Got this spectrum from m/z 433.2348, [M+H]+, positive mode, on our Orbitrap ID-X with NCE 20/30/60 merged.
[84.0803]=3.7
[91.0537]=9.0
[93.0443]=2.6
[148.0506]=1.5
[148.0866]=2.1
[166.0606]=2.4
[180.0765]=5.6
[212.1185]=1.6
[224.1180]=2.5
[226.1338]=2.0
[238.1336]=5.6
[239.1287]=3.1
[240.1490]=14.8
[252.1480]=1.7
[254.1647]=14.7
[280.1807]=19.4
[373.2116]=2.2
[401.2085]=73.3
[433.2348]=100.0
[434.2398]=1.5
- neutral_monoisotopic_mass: 432.2274
- Which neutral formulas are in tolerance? C24H28N6O2 (+0.3 ppm), C20H33FN2O7 (+0.8 ppm), C24H36N2OS2 (+1.4 ppm), C19H38ClFO7 (-3.4 ppm), C21H34F2N2O3S (+3.9 ppm); 62 CHNOPSFCl formulas within 5 ppm
- Which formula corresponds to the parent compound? C24H28N6O2
- Annotate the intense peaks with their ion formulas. 401.2085 C23H25N6O+, 280.1807 C18H22N3+, 254.1647 C16H20N3+, 240.1490 C15H18N3+, 91.0537 C7H7+
- Neutral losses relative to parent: CH4O (methanol) to 401.2085
- Indicative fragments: 91.0537 = benzyl/tropylium
- Notes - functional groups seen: ester, methoxy, benzene ring, piperazine
- Which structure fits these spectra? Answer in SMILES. COC(=O)c1cnc(N2CCN(c3nnc(Cc4ccccc4)c(C)c3C)CC2C)cn1
